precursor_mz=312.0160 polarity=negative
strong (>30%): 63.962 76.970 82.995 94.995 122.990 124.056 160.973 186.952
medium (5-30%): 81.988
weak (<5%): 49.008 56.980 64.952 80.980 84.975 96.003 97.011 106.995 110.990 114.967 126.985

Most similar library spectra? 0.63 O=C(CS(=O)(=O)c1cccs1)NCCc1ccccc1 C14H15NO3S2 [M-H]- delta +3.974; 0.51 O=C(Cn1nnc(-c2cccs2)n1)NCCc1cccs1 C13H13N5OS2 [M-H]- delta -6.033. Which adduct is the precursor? [M-H]-. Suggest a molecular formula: C13H12FNO3S2. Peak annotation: 186.952 C6H3O3S2-, 160.973 C5H5O2S2-, 124.056 C7H7FN-, 82.995 C4H3S-, 81.988 C4H2S-, 76.970 CHO2S-, 63.962 O2S-. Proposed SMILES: Cc1ccc(F)cc1NC(=O)CS(=O)(=O)c1cccs1. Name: N-(5-fluoro-2-methylphenyl)-2-(thiophen-2-ylsulfonyl)acetamide. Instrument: Orbitrap ID-X. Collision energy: 60% (normalized).
